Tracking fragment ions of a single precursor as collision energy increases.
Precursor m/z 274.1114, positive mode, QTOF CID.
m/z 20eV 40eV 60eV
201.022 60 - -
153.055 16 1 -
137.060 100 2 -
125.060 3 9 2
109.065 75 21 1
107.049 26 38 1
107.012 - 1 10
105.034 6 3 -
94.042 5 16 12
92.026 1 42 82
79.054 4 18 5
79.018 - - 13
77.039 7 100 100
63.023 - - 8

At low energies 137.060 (C8H9O2+) dominates the spectrum; 77.039 (C6H5+) does so at high energies.
1. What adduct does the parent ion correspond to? [M+H]+
2. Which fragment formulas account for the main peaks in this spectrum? 201.022 C8H9O4S+; 137.060 C8H9O2+; 109.065 C7H9O+; 107.049 C7H7O+; 94.042 C6H6O+; 92.026 C6H4O+; 79.054 C6H7+; 77.039 C6H5+
3. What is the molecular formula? C12H19NO4S
4. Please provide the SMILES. COc1ccc(OC)c(S(=O)(=O)NCC(C)C)c1
